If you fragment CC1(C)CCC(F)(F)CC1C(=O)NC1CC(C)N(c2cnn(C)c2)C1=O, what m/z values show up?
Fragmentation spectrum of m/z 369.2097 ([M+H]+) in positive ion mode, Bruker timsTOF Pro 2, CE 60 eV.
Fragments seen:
79.0548 37
85.0454 40 C5H6F+
91.0548 40 C7H7+
107.0861 90 C8H11+
124.0511 27
124.0874 100 C6H10N3+
127.0922 60 C8H12F+
178.0981 25
Ion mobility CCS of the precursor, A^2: 189.8
